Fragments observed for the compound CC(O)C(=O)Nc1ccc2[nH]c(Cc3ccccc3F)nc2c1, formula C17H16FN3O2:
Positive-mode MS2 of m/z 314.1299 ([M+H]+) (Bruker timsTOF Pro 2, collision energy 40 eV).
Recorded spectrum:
> 268.125 [100%]
> 242.110 [19%]
> 109.046 [14%]
> 172.088 [7%]
> 314.131 [5%]
> 159.080 [3%]
> 270.105 [3%]
> 133.066 [2%]
> 207.093 [2%]
